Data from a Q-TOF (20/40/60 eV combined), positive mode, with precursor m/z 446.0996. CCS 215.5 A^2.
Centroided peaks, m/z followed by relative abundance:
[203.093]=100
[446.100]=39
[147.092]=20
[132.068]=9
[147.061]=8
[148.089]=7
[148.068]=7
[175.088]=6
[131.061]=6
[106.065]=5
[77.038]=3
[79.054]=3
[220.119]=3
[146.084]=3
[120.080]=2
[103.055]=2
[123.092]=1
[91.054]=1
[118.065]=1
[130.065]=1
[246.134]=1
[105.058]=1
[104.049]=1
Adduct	[M+H]+
Formula	C20H21BrFN5O
Smiles	Cc1nn(C)c(C)c1-c1cc(C(=O)NC2CC(c3ccc(F)c(Br)c3)C2)[nH]n1
